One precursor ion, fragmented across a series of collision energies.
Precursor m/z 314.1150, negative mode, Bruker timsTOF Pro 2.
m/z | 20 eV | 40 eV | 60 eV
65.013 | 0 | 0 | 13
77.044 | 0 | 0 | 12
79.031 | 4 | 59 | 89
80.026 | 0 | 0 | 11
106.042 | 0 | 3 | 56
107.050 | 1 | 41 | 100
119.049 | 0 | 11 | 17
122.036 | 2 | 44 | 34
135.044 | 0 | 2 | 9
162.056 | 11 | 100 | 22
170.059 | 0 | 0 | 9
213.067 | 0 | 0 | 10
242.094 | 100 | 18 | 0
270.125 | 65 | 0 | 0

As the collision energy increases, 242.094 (C13H12N3O2-) gives way to 107.050 (C7H7O-) as the dominant ion.
What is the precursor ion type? [M-H]-
Fragment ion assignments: 270.125 C15H16N3O2-; 242.094 C13H12N3O2-; 162.056 C9H8NO2-; 122.036 C5H4N3O-; 119.049 C8H7O-; 107.050 C7H7O-; 106.042 C5H4N3-; 79.031 C4H3N2-
What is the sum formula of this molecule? C16H17N3O4
Elucidated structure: CCOc1cccc(CCNC(=O)c2cnc(C(=O)O)cn2)c1
